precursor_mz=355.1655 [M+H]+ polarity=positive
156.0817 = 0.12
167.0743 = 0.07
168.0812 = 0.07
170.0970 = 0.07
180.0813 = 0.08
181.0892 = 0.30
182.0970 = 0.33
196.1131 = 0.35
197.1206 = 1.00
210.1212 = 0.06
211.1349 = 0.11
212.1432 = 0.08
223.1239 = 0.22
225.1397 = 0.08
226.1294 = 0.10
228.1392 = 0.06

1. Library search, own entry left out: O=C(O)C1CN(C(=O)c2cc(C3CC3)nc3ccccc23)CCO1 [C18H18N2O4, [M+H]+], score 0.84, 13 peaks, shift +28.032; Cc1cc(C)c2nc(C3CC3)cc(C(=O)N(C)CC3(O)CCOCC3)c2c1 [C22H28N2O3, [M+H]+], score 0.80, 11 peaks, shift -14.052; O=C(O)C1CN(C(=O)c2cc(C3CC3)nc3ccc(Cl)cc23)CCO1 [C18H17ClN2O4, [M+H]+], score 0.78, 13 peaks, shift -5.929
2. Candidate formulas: C20H22N2O4 (+0.8 ppm), C14H31N2O2PS2 (+5.0 ppm), C14H27ClN2O6 (+6.9 ppm), C10H21ClF2N10 (-7.1 ppm), C8H19F5N8O2 (+8.8 ppm); 65 CHNOPSFCl formulas within 10 ppm
3. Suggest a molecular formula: C20H22N2O4
4. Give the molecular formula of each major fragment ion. 225.1397 C15H17N2+, 223.1239 C15H15N2+, 197.1206 C14H15N+, 196.1131 C14H14N+, 182.0970 C13H12N+, 181.0892 C13H11N+, 180.0813 C13H10N+, 156.0817 C11H10N+
5. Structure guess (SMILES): Cc1cc(C)c2nc(C3CC3)cc(C(=O)N3CCOC(C(=O)O)C3)c2c1
6. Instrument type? Bruker timsTOF Pro 2
7. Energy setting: 60 eV
8. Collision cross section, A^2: 186.0
